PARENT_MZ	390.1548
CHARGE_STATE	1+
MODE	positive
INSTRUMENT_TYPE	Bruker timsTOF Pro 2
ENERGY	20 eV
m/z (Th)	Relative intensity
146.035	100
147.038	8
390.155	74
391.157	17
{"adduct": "[M+H]+", "candidate_formulas": "C17H24FNO8 (-2.8 ppm), C19H18F3N5O (+3.0 ppm), C14H25F2NO9 (-5.7 ppm), C18H22F3NO5 (+6.5 ppm); 102 CHNOPSFCl formulas within 10 ppm", "formula": "C19H18F3N5O", "fragments": "146.035 C7H4N3O+", "groups": "amide; tertiary amine; benzene ring; piperazine; pyrazole; pyrimidine; trifluoromethyl", "smiles": "O=C(c1cnn2cccnc12)N1CCN(Cc2cccc(C(F)(F)F)c2)CC1"}
